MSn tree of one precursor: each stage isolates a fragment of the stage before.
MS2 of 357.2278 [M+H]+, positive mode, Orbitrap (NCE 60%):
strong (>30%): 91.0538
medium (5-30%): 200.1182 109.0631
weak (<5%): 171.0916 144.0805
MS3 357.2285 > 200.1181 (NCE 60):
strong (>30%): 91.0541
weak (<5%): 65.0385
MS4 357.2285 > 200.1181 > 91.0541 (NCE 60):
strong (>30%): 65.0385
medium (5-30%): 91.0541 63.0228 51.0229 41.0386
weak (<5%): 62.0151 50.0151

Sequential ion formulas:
C20H29N4O2+ -(C8H15NO2)-> C12H14N3+ -(C5H7N3)-> C7H7+
1. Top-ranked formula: C20H28N4O2
2. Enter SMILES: CC(NC(=O)C(N)Cc1cn(Cc2ccccc2)cn1)C1CCOCC1
